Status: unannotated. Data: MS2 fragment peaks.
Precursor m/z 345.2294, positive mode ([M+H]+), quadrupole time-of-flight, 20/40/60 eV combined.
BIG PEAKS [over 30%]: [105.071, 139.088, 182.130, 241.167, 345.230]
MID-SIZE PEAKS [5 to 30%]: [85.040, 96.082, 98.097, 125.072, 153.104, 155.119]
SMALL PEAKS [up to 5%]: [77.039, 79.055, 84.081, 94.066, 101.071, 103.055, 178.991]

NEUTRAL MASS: 344.2212
FORMULA: C19H28N4O2
SMILES: CC(c1ccccc1)N(C)C(=O)CN1CCC(N2CCNC2=O)CC1
